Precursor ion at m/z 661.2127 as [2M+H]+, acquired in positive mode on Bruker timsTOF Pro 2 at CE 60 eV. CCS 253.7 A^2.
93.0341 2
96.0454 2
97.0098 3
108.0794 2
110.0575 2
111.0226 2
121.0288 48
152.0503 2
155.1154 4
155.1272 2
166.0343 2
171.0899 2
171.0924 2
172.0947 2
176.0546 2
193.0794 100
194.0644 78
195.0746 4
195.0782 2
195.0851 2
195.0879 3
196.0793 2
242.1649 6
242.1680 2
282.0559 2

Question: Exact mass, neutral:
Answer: 330.1038
Question: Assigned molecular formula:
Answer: C17H18N2O3S
Question: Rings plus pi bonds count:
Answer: 10
Question: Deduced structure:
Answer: CN1C(=O)CCC(NC(=O)c2cccc(O)c2)C1c1cccs1
